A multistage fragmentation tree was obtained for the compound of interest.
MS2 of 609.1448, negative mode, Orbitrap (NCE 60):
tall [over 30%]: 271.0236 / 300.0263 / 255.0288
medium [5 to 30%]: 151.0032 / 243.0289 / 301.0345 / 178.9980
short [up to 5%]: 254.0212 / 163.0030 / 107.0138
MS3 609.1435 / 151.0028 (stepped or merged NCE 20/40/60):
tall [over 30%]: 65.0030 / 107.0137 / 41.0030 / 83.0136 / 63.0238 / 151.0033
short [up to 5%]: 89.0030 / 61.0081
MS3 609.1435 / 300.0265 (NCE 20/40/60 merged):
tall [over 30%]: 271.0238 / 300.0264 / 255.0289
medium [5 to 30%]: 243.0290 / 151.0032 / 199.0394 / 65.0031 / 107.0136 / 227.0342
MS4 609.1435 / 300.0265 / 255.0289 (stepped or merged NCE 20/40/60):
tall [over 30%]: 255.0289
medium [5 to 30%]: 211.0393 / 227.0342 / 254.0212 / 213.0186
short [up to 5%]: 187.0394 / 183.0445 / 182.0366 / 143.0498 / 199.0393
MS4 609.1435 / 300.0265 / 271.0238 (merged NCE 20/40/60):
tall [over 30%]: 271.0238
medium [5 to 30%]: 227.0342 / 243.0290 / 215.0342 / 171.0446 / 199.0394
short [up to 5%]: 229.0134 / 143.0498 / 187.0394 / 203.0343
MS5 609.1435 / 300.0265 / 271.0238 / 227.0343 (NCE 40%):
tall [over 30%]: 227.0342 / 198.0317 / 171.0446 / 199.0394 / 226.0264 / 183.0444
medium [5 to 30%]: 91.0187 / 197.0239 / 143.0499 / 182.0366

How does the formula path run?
C27H29O16-, minus C12H21O9 gives C15H8O7-, minus CHO2 gives C14H7O5-
C27H29O16-, minus C12H21O9 gives C15H8O7-, minus CHO gives C14H7O6-, minus CO2 gives C13H7O4-
adduct: [M-H]-
formula: C27H30O16
smiles: O(CC1OC(Oc2c(-c3ccc(O)c(O)c3)oc3cc(O)cc(O)c3c2=O)C(O)C(O)C1O)C1OC(C)C(O)C(O)C1O
name: RUTIN
reported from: Hypericum perforatum, Styphnolobium japonicum, Vitis vinifera, Ginkgo biloba, among others
